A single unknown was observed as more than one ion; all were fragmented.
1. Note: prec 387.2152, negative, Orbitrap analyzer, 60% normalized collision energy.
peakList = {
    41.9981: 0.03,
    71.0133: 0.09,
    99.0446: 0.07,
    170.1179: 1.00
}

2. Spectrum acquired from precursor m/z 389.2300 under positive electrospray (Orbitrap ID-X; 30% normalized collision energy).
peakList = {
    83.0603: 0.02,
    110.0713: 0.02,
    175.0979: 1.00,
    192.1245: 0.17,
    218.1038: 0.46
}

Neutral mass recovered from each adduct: 388.2225 from 387.2152 as [M-H]-, 388.2227 from 389.2300 as [M+H]+.
{"formula": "C19H28N6O3", "fragments": "from the [M+H]+ precursor, 218.1038 C10H12N5O+; 192.1245 C9H14N5+; 175.0979 C9H11N4+", "smiles": "N(C(=O)NC(C)C1CC(C(=O)O)C1(C)C)C(c1nccn1C)c1nccn1C"}
